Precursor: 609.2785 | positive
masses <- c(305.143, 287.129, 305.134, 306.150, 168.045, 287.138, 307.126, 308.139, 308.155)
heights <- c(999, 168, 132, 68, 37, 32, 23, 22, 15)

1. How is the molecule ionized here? [2M+H]+
2. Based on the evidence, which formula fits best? C15H20N4OS
3. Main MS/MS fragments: 305.143 C15H21N4OS+
4. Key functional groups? amide; pyrazole; thiazole
5. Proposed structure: CC(C)Cc1nc(C(=O)Nc2cc(C3CC3C)n[nH]2)cs1
6. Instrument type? Bruker timsTOF Pro 2
7. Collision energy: 40 eV
8. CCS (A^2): 272.5
